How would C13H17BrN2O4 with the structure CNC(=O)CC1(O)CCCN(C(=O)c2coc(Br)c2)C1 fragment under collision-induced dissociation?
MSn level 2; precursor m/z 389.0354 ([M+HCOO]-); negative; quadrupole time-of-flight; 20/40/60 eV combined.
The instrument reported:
[78.9191, 100] | [132.0441, 4] | [190.0518, 5] | [191.0601, 3] | [269.9778, 57] | [343.0292, 89] | [343.0371, 12]
CCS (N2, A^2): 177.8
